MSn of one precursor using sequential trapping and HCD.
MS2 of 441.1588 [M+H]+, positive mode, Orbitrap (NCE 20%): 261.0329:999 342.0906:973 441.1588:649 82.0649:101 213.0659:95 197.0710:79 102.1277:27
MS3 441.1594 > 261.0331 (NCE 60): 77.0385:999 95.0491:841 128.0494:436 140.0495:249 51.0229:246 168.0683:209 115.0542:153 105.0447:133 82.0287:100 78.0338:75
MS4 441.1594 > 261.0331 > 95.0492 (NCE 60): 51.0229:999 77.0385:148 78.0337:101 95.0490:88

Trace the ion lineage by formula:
C22H25N4O4S+ -(C10H16N2O)-> C12H9N2O3S+ -(C6H2N2O2S)-> C6H7O+
Formula: C22H24N4O4S
Smiles: O=C1CCCCN1C1CCN(S(=O)(=O)c2cnc3onc(-c4ccccc4)c3c2)CC1
